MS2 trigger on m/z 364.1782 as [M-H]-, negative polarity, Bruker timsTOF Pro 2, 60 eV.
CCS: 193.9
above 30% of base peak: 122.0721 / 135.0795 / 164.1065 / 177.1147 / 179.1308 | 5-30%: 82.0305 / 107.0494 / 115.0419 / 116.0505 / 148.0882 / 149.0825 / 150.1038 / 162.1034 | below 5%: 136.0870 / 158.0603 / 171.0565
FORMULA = C20H23N5O2
GROUPS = amide; benzene ring; piperidine
SMILES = CCc1nc(C2CCN(C(=O)c3c(-c4ccccc4)noc3C)CC2)n[nH]1
